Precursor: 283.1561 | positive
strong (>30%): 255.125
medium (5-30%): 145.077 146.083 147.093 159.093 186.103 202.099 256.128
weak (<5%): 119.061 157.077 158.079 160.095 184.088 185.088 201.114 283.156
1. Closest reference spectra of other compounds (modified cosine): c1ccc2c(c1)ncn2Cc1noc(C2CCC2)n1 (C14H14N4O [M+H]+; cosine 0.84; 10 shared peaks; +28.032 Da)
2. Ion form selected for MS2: [M+H]+
3. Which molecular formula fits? C16H18N4O
4. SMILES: CCc1nc2ccccc2n1Cc1noc(C2CCC2)n1
5. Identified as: 1-[(5-cyclobutyl-1,2,4-oxadiazol-3-yl)methyl]-2-ethyl-1H-1,3-benzodiazole
6. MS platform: Bruker timsTOF Pro 2
7. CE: 40 eV
8. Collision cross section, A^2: 169.0
